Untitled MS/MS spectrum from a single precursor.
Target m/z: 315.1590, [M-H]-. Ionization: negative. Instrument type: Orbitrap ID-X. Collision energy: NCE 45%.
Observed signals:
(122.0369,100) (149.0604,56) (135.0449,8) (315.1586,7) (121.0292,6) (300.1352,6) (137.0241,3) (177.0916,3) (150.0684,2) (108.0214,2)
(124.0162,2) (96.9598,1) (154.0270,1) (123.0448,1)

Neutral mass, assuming [M-H]-: 315.1590 + 1.0073 = 316.1663 Da.
Mass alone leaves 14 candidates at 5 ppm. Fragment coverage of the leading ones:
C13H25N4O3P -0.5 ppm, 99%
C14H25ClN4O2 -1.0 ppm, 96%
C12H21FN6O3 +1.1 ppm, 96%
C19H24O4 -3.7 ppm, 99%
Result: C19H24O4 (-3.7 ppm, RDBE 8). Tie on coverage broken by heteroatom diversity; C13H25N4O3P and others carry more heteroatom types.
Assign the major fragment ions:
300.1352 C18H20O4-, loss of a methyl radical (CH3)
149.0604 C9H9O2-, loss of C10H14O2
135.0449 C8H7O2-, loss of C11H16O2
122.0369 C7H6O2-, loss of C12H17O2
121.0292 C7H5O2-, loss of C12H18O2
Explained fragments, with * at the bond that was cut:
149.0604 *C(C)Cc1ccc(O)c(O)c1
135.0449 *Cc1ccc(O)c(OC)c1
Hence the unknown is COc1cc(CC(C)C(C)Cc2ccc(O)c(O)c2)ccc1O, corresponding to C19H24O4.
